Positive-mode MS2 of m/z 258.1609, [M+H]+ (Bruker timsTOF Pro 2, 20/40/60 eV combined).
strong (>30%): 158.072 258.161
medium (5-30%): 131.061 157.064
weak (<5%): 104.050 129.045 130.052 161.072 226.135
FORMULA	C15H19N3O
SMILES	COC1(C)CCN(c2ncnc3ccccc23)CC1
